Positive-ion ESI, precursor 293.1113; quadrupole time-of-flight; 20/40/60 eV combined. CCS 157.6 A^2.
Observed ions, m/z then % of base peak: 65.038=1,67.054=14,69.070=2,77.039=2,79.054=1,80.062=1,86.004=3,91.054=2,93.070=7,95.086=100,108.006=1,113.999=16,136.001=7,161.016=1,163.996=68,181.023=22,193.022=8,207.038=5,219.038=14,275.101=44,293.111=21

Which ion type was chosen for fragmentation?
[M+H]+
Which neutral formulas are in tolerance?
C12H15F3N2O3 (+1.9 ppm), C10H12N8O3 (+2.7 ppm), C9H17ClN6O3 (-3.6 ppm); 37 CHNOPSFCl formulas within 10 ppm
Composition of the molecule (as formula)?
C12H15F3N2O3
Annotate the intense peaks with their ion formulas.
275.101 C12H14F3N2O2+, 163.996 C5HF3NO2+, 95.086 C7H11+
So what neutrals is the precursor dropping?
H2O (water) to 275.101
Structure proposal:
CC1(C)CCC(CNC(=O)c2ncoc2C(F)(F)F)O1
